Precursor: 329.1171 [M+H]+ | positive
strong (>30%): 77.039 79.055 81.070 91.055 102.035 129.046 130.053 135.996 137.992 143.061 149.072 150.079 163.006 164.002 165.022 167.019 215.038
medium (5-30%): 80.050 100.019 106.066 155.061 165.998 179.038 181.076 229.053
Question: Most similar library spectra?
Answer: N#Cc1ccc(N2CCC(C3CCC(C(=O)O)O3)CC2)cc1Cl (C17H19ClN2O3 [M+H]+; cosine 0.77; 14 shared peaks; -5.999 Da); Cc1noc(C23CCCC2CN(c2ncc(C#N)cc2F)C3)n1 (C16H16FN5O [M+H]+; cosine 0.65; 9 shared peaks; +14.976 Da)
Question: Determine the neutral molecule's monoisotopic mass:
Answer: 328.1091
Question: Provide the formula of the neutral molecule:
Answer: C17H17ClN4O
Question: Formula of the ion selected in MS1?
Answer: C17H18ClN4O+
Question: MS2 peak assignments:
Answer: 165.022 C8H6ClN2+; 163.006 C8H4ClN2+; 135.996 C7H3ClN+; 79.055 C6H7+; 77.039 C6H5+
Question: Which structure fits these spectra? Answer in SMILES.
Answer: Cc1nnc(C2CC23CCN(c2ccc(C#N)c(Cl)c2)CC3)o1
Question: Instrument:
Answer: Bruker timsTOF Pro 2
Question: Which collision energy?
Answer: 60 eV
Question: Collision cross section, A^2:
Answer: 177.9
